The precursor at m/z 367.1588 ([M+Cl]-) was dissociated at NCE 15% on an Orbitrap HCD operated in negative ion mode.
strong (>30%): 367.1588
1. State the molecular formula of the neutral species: C19H25FN2O2
